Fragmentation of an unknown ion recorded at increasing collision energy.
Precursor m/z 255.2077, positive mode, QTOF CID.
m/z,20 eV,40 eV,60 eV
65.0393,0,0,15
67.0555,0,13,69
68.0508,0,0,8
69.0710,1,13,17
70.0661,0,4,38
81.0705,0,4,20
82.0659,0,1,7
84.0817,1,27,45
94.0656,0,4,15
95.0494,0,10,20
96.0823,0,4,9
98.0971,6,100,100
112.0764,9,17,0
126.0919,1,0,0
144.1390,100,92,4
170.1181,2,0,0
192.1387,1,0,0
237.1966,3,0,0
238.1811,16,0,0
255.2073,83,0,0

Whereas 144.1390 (C8H18NO+) is the most intense fragment under gentle conditions, 98.0971 (C6H12N+) prevails under harsh ones.
1. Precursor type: [M+H]+
2. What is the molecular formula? C14H26N2O2
3. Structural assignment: C1(N)CCCC1C(=O)N1CCCC(COCC)C1
